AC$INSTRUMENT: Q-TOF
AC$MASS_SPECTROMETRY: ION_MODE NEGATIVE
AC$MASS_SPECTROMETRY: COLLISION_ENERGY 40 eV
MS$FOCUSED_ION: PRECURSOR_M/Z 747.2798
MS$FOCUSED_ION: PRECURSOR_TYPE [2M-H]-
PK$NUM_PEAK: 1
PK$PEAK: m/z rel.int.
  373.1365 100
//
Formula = C20H20F2N2O3
Rdbe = 11
